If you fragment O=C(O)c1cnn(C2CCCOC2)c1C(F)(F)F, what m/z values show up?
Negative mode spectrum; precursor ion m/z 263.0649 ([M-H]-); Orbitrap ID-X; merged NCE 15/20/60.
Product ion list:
major: 219.074 [C9H10F3N2O-]
moderate: 92.995 106.003
minor: 68.996 [CF3-] 85.997 263.064 [C10H10F3N2O3-]
